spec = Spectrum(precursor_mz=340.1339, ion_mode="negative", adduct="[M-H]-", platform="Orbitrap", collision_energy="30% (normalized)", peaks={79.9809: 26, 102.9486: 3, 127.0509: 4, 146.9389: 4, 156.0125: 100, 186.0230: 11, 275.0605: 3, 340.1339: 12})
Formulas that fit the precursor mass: C15H23N3O4S (+0.7 ppm), C23H19NO2 (-1.2 ppm), C10H24ClN7O2S (+3.2 ppm); 29 CHNOPSFCl formulas within 5 ppm
Suggest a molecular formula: C15H23N3O4S
Key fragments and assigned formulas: 186.0230 C7H8NO3S-; 156.0125 C6H6NO2S-; 79.9809 H2NO2S-
Q: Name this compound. Levosulpiride
Proposed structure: CCN1CCCC1CNC(=O)c1cc(S(N)(=O)=O)ccc1OC
